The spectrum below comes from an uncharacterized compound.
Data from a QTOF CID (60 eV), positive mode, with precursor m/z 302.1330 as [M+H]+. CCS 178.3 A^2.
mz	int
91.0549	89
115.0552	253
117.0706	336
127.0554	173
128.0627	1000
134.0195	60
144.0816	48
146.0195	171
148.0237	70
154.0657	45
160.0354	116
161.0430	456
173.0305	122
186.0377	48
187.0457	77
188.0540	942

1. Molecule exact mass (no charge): 301.1249
2. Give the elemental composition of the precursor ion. C16H20N3OS+
3. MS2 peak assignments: 188.0540 C11H10NS+, 187.0457 C11H9NS+, 173.0305 C10H7NS+, 128.0627 C10H8+, 127.0554 C10H7+, 117.0706 C9H9+, 115.0552 C9H7+, 91.0549 C7H7+
4. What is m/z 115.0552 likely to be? C9H7+
5. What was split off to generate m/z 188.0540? C5H10N2O
6. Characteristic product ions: 91.0549 = benzyl/tropylium
7. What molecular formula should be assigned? C16H19N3OS
8. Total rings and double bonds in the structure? 9
9. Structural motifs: amide, tertiary amine, benzene ring, pyrrolidine, thiazole
10. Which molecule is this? 1-{[4-(4-methyl-1,3-thiazol-5-yl)phenyl]methyl}pyrrolidine-3-carboxamide
11. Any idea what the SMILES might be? Cc1ncsc1-c1ccc(CN2CCC(C(N)=O)C2)cc1
